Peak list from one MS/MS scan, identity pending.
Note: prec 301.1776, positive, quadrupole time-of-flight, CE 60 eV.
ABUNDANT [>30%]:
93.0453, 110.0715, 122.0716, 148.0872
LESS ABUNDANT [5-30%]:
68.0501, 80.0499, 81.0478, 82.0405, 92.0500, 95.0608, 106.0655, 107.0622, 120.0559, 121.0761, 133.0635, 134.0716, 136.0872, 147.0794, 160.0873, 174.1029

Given [M+H]+, one obtains M = 301.1776 - 1.0073 = 300.1703 Da.
Accurate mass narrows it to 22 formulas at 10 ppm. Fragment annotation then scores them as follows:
C15H20N6O +1.5 ppm, 94%
C13H25N4O2P -4.0 ppm, 94%
C12H24N6OS -9.7 ppm, 92%
Candidate C15H20N6O preferred (+1.5 ppm, RDBE 9); candidates such as C13H25N4O2P achieve the same coverage only with more heteroatom kinds.
Interpreting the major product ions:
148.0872 C8H10N3+, loss of C7H11N3O
134.0716 C7H8N3+, loss of C8H13N3O
122.0716 C6H8N3+, loss of C9H13N3O
110.0715 C5H8N3+, loss of C10H13N3O
93.0453 C5H5N2+, loss of C10H16N4O
Annotation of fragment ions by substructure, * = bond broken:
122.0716 *CNc1nccc(C)n1
93.0453 *c1nccc(C)n1
The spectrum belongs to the C15H20N6O compound Cc1ccnc(NCC2CCC(c3nc(C4CC4)n[nH]3)O2)n1.
